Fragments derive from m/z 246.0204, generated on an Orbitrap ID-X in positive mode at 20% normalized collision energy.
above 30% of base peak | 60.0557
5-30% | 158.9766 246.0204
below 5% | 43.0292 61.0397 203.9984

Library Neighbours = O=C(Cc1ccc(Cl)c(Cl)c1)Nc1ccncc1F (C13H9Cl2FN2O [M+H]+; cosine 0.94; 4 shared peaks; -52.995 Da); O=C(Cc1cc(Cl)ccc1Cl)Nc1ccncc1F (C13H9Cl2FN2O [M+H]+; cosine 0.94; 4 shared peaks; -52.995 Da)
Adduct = [M+H]+
Candidate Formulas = C9H5F2NO5 (-1.9 ppm), C6H12ClNO5S (+2.7 ppm), C9H9Cl2N3O (+3.5 ppm), C8H3N7OS (+4.7 ppm); 13 CHNOPSFCl formulas within 5 ppm
Formula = C9H9Cl2N3O
Precursor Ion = C9H10Cl2N3O+
Fragments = 158.9766 C7H5Cl2+, 60.0557 CH6N3+
Groups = guanidine; benzene ring; aryl chloride
Smiles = Clc1cccc(Cl)c1CC(=O)N=C(N)N
Name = guanfacine
